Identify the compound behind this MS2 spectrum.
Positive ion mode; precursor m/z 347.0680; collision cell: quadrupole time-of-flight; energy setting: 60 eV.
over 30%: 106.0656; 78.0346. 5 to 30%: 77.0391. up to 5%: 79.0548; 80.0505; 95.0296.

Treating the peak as [M+H]+ leaves a neutral of 347.0680 - 1.0073 = 346.0607 Da.
Mass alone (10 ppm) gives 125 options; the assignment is C14H13F3N2O3S, error +2.4 ppm, RDBE 8.
Assigned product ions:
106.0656 C7H8N+, loss of C7H6F3NO3S
77.0391 C6H5+, loss of C8H9F3N2O3S; phenyl
The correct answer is N-[1-(pyridin-2-yl)ethyl]-2-(trifluoromethoxy)benzene-1-sulfonamide, C14H13F3N2O3S, SMILES FC(F)(F)Oc1ccccc1S(=O)(=O)NC(C)c1ccccn1.
